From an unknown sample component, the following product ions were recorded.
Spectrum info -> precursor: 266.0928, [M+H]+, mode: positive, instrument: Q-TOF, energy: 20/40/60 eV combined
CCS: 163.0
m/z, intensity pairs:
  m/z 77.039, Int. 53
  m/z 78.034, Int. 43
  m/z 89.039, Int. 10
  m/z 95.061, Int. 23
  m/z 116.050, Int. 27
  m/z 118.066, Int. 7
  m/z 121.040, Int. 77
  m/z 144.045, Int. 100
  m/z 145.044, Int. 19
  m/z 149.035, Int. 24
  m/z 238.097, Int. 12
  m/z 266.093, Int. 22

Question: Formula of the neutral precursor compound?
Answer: C15H11N3O2
Question: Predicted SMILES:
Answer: c1ccccc1-c1cc(C(=O)Nc2ccccn2)on1
